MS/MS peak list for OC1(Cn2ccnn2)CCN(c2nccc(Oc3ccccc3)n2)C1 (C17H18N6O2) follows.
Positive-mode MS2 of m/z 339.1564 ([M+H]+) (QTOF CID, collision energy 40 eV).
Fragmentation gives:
77.039=5
106.040=4
106.065=3
119.061=3
124.051=3
131.061=21
144.045=3
146.071=2
171.056=100
176.082=3
183.093=3
188.082=7
200.082=94
201.103=3
212.082=7
214.098=10
226.097=2
240.114=10
252.113=20
254.129=6
